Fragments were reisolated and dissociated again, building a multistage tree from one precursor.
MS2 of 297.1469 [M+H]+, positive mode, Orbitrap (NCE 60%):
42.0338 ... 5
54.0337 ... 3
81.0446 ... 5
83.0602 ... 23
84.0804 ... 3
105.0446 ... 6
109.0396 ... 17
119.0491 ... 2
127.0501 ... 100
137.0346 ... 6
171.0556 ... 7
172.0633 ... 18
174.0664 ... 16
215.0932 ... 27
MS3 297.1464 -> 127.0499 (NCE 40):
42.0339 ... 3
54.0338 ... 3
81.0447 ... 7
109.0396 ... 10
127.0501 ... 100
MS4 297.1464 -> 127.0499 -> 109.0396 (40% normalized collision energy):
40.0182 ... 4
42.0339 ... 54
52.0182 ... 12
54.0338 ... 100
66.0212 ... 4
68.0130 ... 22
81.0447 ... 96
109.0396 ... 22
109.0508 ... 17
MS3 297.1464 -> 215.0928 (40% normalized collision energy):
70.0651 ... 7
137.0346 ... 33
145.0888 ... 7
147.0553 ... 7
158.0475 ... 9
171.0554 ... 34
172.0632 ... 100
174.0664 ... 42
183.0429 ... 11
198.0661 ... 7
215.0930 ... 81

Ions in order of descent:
C15H17N6O+ -(C4H6N2)-> C11H11N4O+
Formula: C15H16N6O
Smiles: c1(C)cc(C)n(-c2ccc(NC(=O)c3cn(C)cn3)cn2)n1
